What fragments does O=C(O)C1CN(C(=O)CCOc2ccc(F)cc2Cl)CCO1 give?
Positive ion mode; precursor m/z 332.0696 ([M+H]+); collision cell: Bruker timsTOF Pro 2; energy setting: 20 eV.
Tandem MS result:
```text
86.0609 <24>
130.0511 <5>
132.0662 <86>
140.0705 <4>
159.0018 <6>
186.0770 <84>
201.0118 <31>
286.0651 <40>
332.0702 <100>
```
Collision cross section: 170.2
